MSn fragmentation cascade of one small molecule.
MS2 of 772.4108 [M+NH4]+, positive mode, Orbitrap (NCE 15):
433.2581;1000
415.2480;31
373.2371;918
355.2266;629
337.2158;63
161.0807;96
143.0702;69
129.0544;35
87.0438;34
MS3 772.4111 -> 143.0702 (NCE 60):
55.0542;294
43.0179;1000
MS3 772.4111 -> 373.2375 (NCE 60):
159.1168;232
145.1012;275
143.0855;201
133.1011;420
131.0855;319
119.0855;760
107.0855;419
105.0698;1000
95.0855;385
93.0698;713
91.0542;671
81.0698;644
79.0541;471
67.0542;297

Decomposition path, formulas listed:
C38H62NO15+ -(C31H51NO12)-> C7H11O3+
C38H62NO15+ -(C15H29NO11)-> C23H33O4+
1. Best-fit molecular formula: C38H58O15
2. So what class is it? Steroid lactones
3. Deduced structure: CC12C(CCC3C1CCC1(C)C(C4=CC(=O)OC4)CCC31O)CC(OC1OC(CO)C(OC3OC(C)C(O)C(OC)C3O)C(O)C1O)CC2OC(C)=O
